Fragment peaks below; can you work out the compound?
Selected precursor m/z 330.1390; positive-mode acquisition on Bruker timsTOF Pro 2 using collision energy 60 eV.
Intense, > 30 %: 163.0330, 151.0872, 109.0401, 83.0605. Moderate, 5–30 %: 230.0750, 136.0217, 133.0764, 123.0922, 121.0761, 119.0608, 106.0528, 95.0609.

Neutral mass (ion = [M+H]+): 330.1390 - 1.0073 = 329.1317 Da.
Searched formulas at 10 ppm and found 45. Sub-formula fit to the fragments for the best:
C13H20FN5O2S -1.4 ppm, 98%
C16H19N5OS +2.1 ppm, 100%
C14H24N3O2PS -2.9 ppm, 98%
C15H24ClN3OS -3.5 ppm, 98%
C13H23N5OS2 -8.1 ppm, 98%
Fragment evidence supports C16H19N5OS and C13H23N5OS2 equally; accepted formula C16H19N5OS at +2.1 ppm with RDBE 10.
Fragment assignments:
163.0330 C8H7N2S+, loss of C8H13N3O
151.0872 C8H11N2O+, loss of C8H9N3S
133.0764 C8H9N2+, loss of C8H11N3OS
109.0401 C5H5N2O+, loss of C11H15N3S
83.0605 C4H7N2+, loss of C12H13N3OS
Matched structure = 2,5-dimethyl-N-[(2S,3S)-2-(1-methyl-1H-imidazol-2-yl)oxolan-3-yl]thieno[2,3-d]pyrimidin-4-amine, C16H19N5OS, Cc1nc(NC2CCOC2c2nccn2C)c2c(C)csc2n1
